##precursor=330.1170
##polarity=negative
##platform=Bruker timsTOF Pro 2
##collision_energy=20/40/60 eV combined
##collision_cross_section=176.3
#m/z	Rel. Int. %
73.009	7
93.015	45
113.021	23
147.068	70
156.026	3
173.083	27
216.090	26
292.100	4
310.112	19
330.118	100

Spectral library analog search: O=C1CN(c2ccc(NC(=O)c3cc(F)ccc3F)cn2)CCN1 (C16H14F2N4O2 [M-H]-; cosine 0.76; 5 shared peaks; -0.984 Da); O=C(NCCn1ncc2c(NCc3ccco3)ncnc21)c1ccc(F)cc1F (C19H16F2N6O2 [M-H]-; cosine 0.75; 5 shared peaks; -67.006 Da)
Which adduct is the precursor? [M-H]-
Which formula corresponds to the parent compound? C16H15F2N5O
m/z 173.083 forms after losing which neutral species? C7H5F2NO
Molecular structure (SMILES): Cc1nnc(NCCNC(=O)c2ccc(F)cc2F)c(C#N)c1C
Known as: N-{2-[(4-cyano-5,6-dimethylpyridazin-3-yl)amino]ethyl}-2,4-difluorobenzamide
